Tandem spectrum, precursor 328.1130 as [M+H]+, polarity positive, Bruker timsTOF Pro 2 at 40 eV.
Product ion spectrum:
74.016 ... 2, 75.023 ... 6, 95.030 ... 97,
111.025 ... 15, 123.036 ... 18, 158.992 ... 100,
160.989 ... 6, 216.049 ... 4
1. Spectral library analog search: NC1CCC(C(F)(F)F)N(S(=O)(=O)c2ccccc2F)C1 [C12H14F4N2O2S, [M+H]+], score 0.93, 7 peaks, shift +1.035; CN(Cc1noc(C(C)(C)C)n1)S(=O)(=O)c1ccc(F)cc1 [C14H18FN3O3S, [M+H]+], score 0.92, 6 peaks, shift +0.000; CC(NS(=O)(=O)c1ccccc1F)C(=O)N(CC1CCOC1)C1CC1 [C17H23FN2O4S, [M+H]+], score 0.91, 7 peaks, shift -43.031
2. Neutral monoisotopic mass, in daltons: 327.1053
3. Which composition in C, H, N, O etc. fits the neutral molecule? C14H18FN3O3S
4. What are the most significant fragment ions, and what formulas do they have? 216.049 C9H11FNO2S+, 158.992 C6H4FO2S+, 95.030 C6H4F+, 75.023 C6H3+
5. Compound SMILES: CCCc1nc(CN(CC)S(=O)(=O)c2ccccc2F)no1
